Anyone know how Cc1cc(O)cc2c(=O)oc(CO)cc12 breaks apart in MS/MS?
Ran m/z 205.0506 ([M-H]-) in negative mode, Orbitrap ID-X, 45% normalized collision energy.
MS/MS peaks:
41.0030 20
105.0343 83
123.0450 49
130.0422 22 C9H6O-
131.0500 100 C9H7O-
133.0657 16 C9H9O-
135.0450 20 C8H7O2-
147.0450 20 C9H7O2-
149.0242 35
159.0450 69 C10H7O2-
162.0321 29 C9H6O3-
174.0320 12 C10H6O3-
175.0398 87 C10H7O3-
187.0397 18 C11H7O3-
188.0475 32 C11H8O3-
205.0500 99 C11H9O4-
